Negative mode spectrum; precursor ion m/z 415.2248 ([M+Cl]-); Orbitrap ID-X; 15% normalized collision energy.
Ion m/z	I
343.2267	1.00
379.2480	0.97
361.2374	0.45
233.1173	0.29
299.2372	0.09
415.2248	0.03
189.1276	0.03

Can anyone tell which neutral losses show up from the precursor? ClH (hydrogen chloride) to 379.2480
Elemental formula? C22H36O5
Best-matching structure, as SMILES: CCCCC(C)CC(O)C=CC1C(O)CC(=O)C1CCCCC=CC(=O)O
What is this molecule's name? Limaprost
